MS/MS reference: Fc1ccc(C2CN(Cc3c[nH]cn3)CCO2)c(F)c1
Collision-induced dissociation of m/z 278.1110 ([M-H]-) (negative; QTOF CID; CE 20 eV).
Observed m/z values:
258.105  1.00 [C14H13FN3O-]
278.111  0.73 [C14H14F2N3O-]
178.067  0.33 [C10H9FNO-]
198.073  0.21 [C10H10F2NO-]
84.046  0.05 [C4H6NO-]
175.067  0.04
113.021  0.04 [C6H3F2-]
150.035  0.03
148.055  0.03 [C9H7FN-]
136.089  0.03
134.043  0.02
187.068  0.02
148.058  0.02
